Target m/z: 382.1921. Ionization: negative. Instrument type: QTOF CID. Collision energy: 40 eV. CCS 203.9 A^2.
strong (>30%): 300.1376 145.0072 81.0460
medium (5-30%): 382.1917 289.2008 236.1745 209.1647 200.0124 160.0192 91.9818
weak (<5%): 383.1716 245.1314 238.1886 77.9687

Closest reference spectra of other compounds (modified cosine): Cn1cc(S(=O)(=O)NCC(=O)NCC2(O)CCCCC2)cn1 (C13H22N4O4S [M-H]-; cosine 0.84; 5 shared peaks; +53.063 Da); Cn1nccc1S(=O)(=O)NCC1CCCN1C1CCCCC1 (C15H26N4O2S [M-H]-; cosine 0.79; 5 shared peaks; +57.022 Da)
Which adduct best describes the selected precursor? [M-H]-
Formula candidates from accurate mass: C17H26F5N3O (-0.6 ppm), C17H29N5O3S (+0.7 ppm), C14H30FN5O4S (-2.3 ppm), C17H26FN5O4 (+6.5 ppm); 55 CHNOPSFCl formulas within 10 ppm
Identify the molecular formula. C17H29N5O3S
SMILES: N(CC(=O)NC1CCN(CC2CCCC2)CC1)S(=O)(=O)c1cnn(C)c1
